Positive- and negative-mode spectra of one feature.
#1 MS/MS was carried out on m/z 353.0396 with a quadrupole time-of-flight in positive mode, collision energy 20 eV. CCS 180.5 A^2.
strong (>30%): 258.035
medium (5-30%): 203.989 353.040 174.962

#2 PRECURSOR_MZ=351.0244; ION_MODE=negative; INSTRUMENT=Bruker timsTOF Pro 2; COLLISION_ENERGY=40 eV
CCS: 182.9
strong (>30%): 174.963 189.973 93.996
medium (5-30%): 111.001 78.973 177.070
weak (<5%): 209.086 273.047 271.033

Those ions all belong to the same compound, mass 352.0323 from 353.0396 as [M+H]+, 352.0317 from 351.0244 as [M-H]-.
Predicted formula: C12H17ClN2O4S2
Major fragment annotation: from the [M-H]- precursor, 189.973 C6H5ClNO2S-, 177.070 C6H13N2O2S-, 174.963 C6H4ClO2S-, 111.001 C6H4Cl-, 93.996 CH4NO2S-
Predicted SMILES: CS(=O)(=O)NC1CCCN(S(=O)(=O)c2cccc(Cl)c2)C1
Compound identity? N-[1-(3-chlorobenzenesulfonyl)piperidin-3-yl]methanesulfonamide
